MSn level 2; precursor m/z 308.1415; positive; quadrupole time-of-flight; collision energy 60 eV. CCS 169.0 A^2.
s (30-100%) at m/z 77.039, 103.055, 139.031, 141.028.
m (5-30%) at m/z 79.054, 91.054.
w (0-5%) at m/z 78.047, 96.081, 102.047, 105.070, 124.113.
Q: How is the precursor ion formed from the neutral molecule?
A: [M+H]+
Q: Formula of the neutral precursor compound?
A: C17H22ClNO2
Q: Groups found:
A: amide, alcohol, benzene ring, piperidine, aryl chloride
Q: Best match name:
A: 2-(2-chloro-3-methylphenyl)-1-{8-hydroxy-5-azaspiro[3.5]nonan-5-yl}ethan-1-one
Q: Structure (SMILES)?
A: Cc1cccc(CC(=O)N2CCC(O)CC23CCC3)c1Cl
